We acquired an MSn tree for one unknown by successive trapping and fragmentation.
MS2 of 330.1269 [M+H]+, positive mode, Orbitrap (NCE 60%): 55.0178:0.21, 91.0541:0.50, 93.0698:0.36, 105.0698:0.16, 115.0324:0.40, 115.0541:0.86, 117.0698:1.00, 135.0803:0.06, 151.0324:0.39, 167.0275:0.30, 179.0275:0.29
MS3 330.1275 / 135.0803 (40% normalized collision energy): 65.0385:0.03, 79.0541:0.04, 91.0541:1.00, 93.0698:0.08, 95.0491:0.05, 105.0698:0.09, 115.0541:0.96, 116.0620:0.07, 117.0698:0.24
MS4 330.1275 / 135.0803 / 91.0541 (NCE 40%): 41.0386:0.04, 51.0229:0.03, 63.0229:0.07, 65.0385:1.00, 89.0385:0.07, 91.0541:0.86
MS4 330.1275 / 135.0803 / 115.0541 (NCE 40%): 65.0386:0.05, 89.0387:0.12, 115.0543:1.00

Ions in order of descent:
C17H20N3O2S+, minus C8H9N3OS gives C9H11O+, minus C2H4O gives C7H7+
C17H20N3O2S+, minus C8H9N3OS gives C9H11O+, minus H4O gives C9H7+
formula: C17H19N3O2S
smiles: Cc1cn2c(=O)cc(CNC(CO)c3ccccc3C)nc2s1
